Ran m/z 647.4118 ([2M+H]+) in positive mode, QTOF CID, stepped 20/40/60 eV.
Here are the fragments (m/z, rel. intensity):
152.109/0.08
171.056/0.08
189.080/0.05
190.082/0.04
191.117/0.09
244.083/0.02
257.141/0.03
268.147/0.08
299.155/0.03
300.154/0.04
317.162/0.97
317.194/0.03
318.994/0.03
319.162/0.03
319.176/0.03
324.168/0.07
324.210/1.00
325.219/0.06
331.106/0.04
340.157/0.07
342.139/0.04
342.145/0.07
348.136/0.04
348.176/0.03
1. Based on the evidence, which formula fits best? C17H26FN3O2
2. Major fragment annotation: 191.117 C11H15N2O+
3. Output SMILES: n1(CC(C)C)ncc(C(=O)N2CCCC(F)(CO)C2)c1C1CC1
